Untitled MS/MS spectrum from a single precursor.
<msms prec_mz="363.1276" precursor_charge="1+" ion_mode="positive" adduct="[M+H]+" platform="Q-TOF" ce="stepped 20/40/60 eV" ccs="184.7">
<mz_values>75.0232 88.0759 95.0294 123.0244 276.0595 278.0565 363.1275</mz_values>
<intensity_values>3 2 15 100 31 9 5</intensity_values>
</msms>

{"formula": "C19H20ClFN2O2", "smiles": "O=C(NCC(c1ccc(Cl)cc1)N1CCOCC1)c1ccccc1F"}
